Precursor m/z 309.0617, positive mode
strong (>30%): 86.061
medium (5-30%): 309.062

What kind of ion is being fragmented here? [M+H]+
Provide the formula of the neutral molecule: C12H12ClF3N2O2
What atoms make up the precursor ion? C12H13ClF3N2O2+
Structure, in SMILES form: O=C(Nc1ccc(Cl)c(C(F)(F)F)c1)C1COCCN1
What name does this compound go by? N-[4-chloro-3-(trifluoromethyl)phenyl]morpholine-3-carboxamide
Instrument: Bruker timsTOF Pro 2
Collision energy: 20 eV
CCS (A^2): 174.1
